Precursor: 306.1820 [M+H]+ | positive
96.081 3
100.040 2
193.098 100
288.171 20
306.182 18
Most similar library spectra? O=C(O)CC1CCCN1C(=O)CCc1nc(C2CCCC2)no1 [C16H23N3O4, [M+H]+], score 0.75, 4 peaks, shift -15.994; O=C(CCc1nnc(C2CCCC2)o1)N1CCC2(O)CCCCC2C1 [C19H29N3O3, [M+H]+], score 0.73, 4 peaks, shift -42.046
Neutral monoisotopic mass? 305.1739
Elemental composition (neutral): C16H23N3O3
Assigned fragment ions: 288.171 C16H22N3O2+, 193.098 C10H13N2O2+
Determine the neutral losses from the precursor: H2O (water) to 288.171
Please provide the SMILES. O=C(CCc1nnc(C2CCCC2)o1)N1CC(O)C2(CC2)C1
MS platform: Bruker timsTOF Pro 2
Which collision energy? 20 eV
CCS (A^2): 180.8
